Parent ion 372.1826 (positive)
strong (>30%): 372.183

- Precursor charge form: [M+H]+
- Candidate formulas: C11H23F6N5O2 (-0.7 ppm), C14H23ClFN9 (+1.1 ppm), C19H22FN5O2 (-1.2 ppm), C15H31Cl2N3O3 (+2.9 ppm), C16H31F2NO2S2 (-3.0 ppm); 28 CHNOPSFCl formulas within 5 ppm
- Which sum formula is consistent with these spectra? C19H22FN5O2
- Assign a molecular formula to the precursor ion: C19H23FN5O2+
- Which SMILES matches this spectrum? O=C(c1cccc(F)c1)N1CCN(c2cc(N3CCOCC3)ncn2)CC1
- Instrument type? Orbitrap ID-X
- CE: NCE 20
